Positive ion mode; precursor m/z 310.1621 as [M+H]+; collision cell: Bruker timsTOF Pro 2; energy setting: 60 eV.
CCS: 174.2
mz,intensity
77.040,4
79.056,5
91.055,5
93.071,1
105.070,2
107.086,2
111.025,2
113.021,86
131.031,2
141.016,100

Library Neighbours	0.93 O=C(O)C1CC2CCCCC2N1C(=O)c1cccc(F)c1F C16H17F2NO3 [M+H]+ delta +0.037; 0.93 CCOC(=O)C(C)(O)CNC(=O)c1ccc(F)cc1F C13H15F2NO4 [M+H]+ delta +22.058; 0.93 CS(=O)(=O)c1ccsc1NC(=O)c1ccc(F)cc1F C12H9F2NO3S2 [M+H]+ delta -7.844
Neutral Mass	309.1540
Formula	C17H21F2NO2
Name	3-(3,4-difluorobenzoyl)-3-azaspiro[5.5]undecan-9-ol
Smiles	O=C(c1ccc(F)c(F)c1)N1CCC2(CCC(O)CC2)CC1
